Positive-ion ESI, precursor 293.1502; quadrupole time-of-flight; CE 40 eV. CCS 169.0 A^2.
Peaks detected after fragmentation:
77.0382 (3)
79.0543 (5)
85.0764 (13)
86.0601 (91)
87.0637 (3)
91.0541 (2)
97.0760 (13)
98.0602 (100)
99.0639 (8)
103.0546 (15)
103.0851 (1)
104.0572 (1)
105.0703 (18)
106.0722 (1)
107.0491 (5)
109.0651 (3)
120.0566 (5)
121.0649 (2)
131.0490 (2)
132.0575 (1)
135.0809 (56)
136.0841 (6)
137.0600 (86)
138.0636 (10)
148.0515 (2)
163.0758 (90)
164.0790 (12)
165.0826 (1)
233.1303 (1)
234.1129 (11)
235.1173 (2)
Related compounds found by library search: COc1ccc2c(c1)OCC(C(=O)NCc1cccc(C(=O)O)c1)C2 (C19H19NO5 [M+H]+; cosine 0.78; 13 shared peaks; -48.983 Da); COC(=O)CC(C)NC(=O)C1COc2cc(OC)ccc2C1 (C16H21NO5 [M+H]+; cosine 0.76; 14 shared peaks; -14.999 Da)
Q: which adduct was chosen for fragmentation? [M+H]+
Possible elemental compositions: C15H20N2O4 (+2.1 ppm), C13H22F2N2OS (+2.9 ppm), C18H19F3 (-3.3 ppm), C14H25ClO4 (-4.2 ppm), C12H24N2O4S (-9.4 ppm); 23 CHNOPSFCl formulas within 10 ppm
From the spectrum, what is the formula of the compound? C15H20N2O4
Which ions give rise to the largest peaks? 163.0758 C10H11O2+; 137.0600 C8H9O2+; 135.0809 C9H11O+; 98.0602 C5H8NO+; 86.0601 C4H8NO+
Any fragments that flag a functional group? 107.0491 = hydroxybenzyl
Deduced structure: COc1ccc2c(c1)OCC(C(=O)NCCNC(C)=O)C2
Name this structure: N-{2-[(7-methoxy-3,4-dihydro-2H-1-benzopyran-3-yl)formamido]ethyl}acetamide
